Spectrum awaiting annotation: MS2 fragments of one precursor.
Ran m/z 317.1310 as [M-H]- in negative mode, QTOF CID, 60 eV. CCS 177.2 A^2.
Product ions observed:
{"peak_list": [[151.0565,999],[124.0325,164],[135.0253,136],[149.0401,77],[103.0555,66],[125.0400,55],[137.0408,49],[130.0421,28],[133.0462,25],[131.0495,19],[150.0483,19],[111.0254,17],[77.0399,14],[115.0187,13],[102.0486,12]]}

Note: [M-H]- assumed; M = 317.1310 + 1.0073 = 318.1383 Da.
Mass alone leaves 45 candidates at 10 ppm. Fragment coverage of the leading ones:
C17H19FN2O3 +1.0 ppm, 100%
C11H20FN6O2P +4.2 ppm, 100%
C15H16F2N6 -6.8 ppm, 100%
Fragment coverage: C17H19FN2O3 equals C15H16F2N6. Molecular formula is C17H19FN2O3 (+1.0 ppm, RDBE 9).
Proposed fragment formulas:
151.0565 C9H8FO-, loss of C8H10N2O2
137.0408 C8H6FO-, loss of C9H12N2O2
135.0253 C8H4FO-, loss of C9H14N2O2
124.0325 C7H5FO-, loss of C10H13N2O2
103.0555 C8H7-, loss of C9H11FN2O3
On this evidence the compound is N-[(3-ethyl-5-methyl-1,2-oxazol-4-yl)methyl]-6-fluoro-3,4-dihydro-2H-1-benzopyran-3-carboxamide (C17H19FN2O3), SMILES CCc1noc(C)c1CNC(=O)C1COc2ccc(F)cc2C1.
